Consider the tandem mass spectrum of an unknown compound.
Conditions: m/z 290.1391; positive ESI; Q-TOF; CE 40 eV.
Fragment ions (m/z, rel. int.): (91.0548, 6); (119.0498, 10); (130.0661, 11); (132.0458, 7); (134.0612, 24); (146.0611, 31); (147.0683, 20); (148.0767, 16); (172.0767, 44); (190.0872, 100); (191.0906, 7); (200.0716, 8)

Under [M+H]+, neutral M equals 290.1391 - 1.0073 = 289.1318 Da.
There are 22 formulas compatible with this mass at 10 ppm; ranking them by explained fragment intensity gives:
C16H19NO4 +1.4 ppm, 97%
C14H16FN5O -7.1 ppm, 97%
C7H21FN5O4P +1.1 ppm, 88%
C9H16FN7O3 +6.8 ppm, 85%
Candidate C16H19NO4 preferred (+1.4 ppm, RDBE 8); candidates such as C14H16FN5O achieve the same coverage only with more heteroatom kinds.
Product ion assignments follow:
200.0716 C12H10NO2+, loss of C4H10O2
190.0872 C11H12NO2+, loss of C5H8O2
172.0767 C11H10NO+, loss of C5H10O3
148.0767 C9H10NO+, loss of C7H10O3
147.0683 C9H9NO+, loss of C7H11O3
146.0611 C9H8NO+, loss of C7H12O3
134.0612 C8H8NO+, loss of C8H12O3
130.0661 C9H8N+, loss of C7H12O4
119.0498 C8H7O+, loss of C8H13NO3
Result: cyclopropylmethyl 2-hydroxy-2-methyl-3-(1-oxo-2,3-dihydro-1H-isoindol-2-yl)propanoate | C16H19NO4 | CC(O)(CN1Cc2ccccc2C1=O)C(=O)OCC1CC1
Stereo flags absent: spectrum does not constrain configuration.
